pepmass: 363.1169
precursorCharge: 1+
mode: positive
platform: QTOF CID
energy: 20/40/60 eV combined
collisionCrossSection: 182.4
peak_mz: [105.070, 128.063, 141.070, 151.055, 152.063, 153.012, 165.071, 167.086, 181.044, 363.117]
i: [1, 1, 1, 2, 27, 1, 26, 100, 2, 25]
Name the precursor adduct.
[M+H]+
Formula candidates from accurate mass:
C15H24Cl2N4S (-0.7 ppm), C21H18N2O2S (+2.0 ppm), C15H20F2N2O4S (-4.3 ppm), C17H18N2O7 (-4.9 ppm), C15H29Cl2FS2 (+6.8 ppm); 123 CHNOPSFCl formulas within 10 ppm
Empirical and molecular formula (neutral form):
C21H18N2O2S
Enter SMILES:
O=c1c2sccc2ncn1CCOC(c1ccccc1)c1ccccc1
